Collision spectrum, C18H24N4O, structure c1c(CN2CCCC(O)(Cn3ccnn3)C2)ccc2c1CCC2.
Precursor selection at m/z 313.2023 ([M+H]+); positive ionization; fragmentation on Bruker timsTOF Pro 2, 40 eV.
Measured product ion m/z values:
91.055[0.11] / 115.055[0.03] / 116.063[0.05] / 129.070[0.03] / 131.086[1.00]
Collision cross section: 173.5
